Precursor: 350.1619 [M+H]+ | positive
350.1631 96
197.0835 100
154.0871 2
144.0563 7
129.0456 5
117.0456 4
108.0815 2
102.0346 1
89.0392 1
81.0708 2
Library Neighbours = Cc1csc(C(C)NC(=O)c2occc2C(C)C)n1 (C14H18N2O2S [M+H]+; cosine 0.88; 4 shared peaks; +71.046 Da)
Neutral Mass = 349.1539
Candidate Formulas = C8H22ClF2N9O2 (-2.0 ppm), C19H19N5O2 (+2.1 ppm), C9H26ClFN7O2P (-3.4 ppm), C16H23ClF3N3 (+3.9 ppm), C10H26F2N5O2PS (+9.5 ppm); 55 CHNOPSFCl formulas within 10 ppm
Formula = C19H19N5O2
Smiles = CC(c1nc2c3ccccc3ncn2n1)N1C(=O)C2CCCCC2C1=O
Instrument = Bruker timsTOF Pro 2
Collision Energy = stepped 20/40/60 eV
Ccs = 183.0
